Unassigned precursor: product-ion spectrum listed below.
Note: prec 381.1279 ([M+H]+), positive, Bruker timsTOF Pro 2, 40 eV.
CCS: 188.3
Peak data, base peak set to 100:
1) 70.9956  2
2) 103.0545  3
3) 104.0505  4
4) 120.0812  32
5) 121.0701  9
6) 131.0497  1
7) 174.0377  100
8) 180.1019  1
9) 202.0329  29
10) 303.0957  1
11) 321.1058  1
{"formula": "C21H20N2O3S", "groups": "ester; amide; methoxy; benzene ring; thiazole", "smiles": "COC(=O)C(Cc1ccccc1)NC(=O)Cc1csc(-c2ccccc2)n1"}
